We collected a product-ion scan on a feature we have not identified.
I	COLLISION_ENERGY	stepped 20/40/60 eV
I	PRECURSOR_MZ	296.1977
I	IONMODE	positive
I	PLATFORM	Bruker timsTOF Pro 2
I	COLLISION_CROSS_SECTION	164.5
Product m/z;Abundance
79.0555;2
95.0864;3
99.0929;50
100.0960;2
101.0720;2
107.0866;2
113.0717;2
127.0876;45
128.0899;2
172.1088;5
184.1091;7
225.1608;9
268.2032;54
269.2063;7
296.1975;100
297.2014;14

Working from [M+H]+: M = 296.1977 - 1.0073 = 295.1904 Da.
Searched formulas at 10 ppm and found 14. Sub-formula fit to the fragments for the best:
C8H25N9OS +0.5 ppm, 86%
C15H25N3O3 +2.8 ppm, 87%
C10H26ClN7O +5.7 ppm, 59%
C9H26N7O2P +6.3 ppm, 82%
C8H22FN9O2 +8.0 ppm, 83%
Scoring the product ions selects C15H25N3O3 (mass error +2.8 ppm, RDBE 5).
Major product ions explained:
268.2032 C14H26N3O2+, loss of carbon monoxide (CO)
225.1608 C12H21N2O2+, loss of C3H5NO
184.1091 C8H14N3O2+, loss of C7H12O
127.0876 C6H11N2O+, loss of C9H15NO2
99.0929 C5H11N2+, loss of C10H15NO3
The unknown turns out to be rac-N-{[(3aR,6aR)-hexahydro-2H-cyclopenta[b]furan-3a-yl]methyl}-2-(4-methyl-3-oxopiperazin-1-yl)acetamide; its formula is C15H25N3O3 and its SMILES is N1(C)CCN(CC(=O)NCC23CCCC2OCC3)CC1=O.
